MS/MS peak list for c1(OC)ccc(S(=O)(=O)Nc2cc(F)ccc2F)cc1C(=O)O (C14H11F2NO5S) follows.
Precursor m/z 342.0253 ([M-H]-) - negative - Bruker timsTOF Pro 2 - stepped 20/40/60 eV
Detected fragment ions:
108.025 95 "C6H3FN-" / 121.029 172 "C7H5O2-" / 127.024 149 / 128.032 999 "C6H4F2N-" / 139.994 334 "C6H4O2S-" / 141.001 193 "C6H5O2S-" / 168.996 81 "C7H5O3S-" / 190.986 147 "C6H3F2NO2S-" / 204.063 76 / 268.025 306 "C12H8F2NO2S-" / 298.036 137 "C13H10F2NO3S-" / 342.026 126 "C14H10F2NO5S-"
Collision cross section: 171.8
